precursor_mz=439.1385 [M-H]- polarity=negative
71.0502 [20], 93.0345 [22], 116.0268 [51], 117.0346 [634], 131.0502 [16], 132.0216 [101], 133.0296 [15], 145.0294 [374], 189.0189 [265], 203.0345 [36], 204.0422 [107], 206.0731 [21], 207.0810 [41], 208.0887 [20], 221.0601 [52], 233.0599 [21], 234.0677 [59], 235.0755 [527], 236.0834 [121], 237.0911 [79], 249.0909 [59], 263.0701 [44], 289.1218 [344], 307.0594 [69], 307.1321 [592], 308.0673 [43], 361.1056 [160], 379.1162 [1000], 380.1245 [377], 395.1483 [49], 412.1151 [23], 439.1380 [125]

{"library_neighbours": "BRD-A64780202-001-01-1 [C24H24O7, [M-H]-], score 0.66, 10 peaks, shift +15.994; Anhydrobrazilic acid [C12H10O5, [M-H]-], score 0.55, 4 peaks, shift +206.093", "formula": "C24H24O8", "fragments": "380.1245 C22H20O6-, 379.1162 C22H19O6-, 361.1056 C22H17O5-, 307.1321 C20H19O3-, 289.1218 C20H17O2-, 189.0189 C10H5O4-, 145.0294 C9H5O2-, 117.0346 C8H5O-", "class": "Fatty acid esters", "np_class": "Shikimates and Phenylpropanoids / Lignans", "smiles": "COC(=O)C1(Cc2ccc(O)c(CC3OC3(C)C)c2)OC(=O)C(O)=C1c1ccc(O)cc1", "name": "Butyrolactone III", "instrument": "Orbitrap ID-X, MSn scans merged into one pseudo-MS2", "collision_energy": "stepped or merged NCE 15/20/40/60"}
